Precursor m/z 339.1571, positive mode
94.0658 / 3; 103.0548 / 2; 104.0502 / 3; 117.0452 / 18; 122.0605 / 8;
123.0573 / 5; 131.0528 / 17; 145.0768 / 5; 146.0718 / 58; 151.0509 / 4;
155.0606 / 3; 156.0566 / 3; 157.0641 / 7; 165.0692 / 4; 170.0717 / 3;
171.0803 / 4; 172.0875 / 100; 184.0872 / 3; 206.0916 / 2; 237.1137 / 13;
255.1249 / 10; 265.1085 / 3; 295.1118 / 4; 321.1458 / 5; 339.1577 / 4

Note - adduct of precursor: [M+H]+. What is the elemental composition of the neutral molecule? C17H18N6O2. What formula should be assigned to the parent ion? C17H19N6O2+. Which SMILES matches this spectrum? Cc1noc(C2CC(=O)N(C3CN(c4ccc(C#N)c(C)n4)C3)C2)n1. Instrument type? Bruker timsTOF Pro 2. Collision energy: 40 eV. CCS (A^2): 187.4.
